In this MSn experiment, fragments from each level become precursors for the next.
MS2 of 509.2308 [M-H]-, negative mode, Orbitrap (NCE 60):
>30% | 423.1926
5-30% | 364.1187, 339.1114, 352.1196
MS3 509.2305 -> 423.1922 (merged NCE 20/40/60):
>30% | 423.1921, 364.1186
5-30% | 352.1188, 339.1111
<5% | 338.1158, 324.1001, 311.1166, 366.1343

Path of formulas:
C29H29N6O3- -(C4H6O2)-> C25H23N6O-
FORMULA	C29H30N6O3
SMILES	CN1CCN(c2ccc3nc(-c4ccc5nc(-c6cccc(OCCCC(=O)O)c6)[nH]c5c4)[nH]c3c2)CC1
